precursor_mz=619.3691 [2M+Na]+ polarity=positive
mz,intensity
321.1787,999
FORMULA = C15H26N2O4
INSTRUMENT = Bruker timsTOF Pro 2
COLLISION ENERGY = 60 eV
CCS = 238.7
